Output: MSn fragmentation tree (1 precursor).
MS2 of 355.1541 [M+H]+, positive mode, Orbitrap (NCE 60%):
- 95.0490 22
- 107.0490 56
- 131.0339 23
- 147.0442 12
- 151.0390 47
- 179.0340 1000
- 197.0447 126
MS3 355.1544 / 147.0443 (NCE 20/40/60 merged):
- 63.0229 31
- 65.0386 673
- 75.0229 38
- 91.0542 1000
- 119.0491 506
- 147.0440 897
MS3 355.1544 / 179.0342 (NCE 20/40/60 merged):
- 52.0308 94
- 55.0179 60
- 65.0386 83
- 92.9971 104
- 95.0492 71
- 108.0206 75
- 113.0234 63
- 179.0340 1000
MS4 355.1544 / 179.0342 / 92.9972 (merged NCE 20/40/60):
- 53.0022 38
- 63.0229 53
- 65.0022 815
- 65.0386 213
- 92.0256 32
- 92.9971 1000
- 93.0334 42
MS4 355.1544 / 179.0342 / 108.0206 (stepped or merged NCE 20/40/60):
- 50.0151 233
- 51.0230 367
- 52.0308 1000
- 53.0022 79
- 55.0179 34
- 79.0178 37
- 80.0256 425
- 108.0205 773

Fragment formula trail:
C21H23O5+, minus C12H16O3 gives C9H7O2+
C21H23O5+, minus C12H16O gives C9H7O4+, minus C3H3O2 gives C6H4O2+
Which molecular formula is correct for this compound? C21H22O5
Pathway/superclass/class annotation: Shikimates and Phenylpropanoids; Flavonoids; Flavanones
Putative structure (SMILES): COc1cc(O)c(CC=C(C)C)c2c1C(=O)CC(c1ccc(O)cc1)O2
Compound: Isoxanthohumol(Sophora)
